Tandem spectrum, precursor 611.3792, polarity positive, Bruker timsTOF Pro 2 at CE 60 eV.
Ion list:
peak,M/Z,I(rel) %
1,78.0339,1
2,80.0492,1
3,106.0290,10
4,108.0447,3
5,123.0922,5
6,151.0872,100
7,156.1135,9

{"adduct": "[2M+H]+", "neutral_mass": "305.1852", "precursor_ion": "C30H47N10O4+", "fragments": "156.1135 C7H14N3O+, 151.0872 C8H11N2O+, 123.0922 C7H11N2+, 108.0447 C6H6NO+, 106.0290 C6H4NO+", "formula": "C15H23N5O2", "smiles": "CN(C)C(=O)c1ccc(CNc2nnc(CC(C)(C)C)o2)[nH]1", "name": "5-({[5-(2,2-dimethylpropyl)-1,3,4-oxadiazol-2-yl]amino}methyl)-N,N-dimethyl-1H-pyrrole-2-carboxamide"}
